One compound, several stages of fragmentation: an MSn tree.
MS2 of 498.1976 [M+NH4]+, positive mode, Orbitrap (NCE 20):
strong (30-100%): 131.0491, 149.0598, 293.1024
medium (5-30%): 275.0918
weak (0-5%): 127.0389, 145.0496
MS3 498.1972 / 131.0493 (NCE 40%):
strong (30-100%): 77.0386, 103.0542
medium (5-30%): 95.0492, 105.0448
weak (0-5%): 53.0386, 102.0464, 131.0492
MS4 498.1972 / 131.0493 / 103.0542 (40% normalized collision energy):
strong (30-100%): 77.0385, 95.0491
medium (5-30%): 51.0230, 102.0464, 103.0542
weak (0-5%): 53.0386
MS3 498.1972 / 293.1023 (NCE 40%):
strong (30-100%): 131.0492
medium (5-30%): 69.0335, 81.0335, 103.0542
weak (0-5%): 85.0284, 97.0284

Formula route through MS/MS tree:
C23H32NO11+, minus C14H25NO10 gives C9H7O+, minus CO gives C8H7+
C23H32NO11+, minus C8H15NO5 gives C15H17O6+
Proposed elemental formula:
C23H28O11
Tentative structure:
COC(=O)C1=CC(O)C(O)C(OC2OC(COC(=O)C=Cc3ccccc3)C(O)C(O)C2O)C1
